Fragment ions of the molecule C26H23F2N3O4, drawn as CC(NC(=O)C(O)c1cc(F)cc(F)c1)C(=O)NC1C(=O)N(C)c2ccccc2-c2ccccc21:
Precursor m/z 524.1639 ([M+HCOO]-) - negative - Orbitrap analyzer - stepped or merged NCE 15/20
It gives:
127.0511/34 <C5H7N2O2->, 237.1029/23 <C15H13N2O->, 240.0471/111, 271.0891/79, 478.1565/1000 <C26H22F2N3O4->
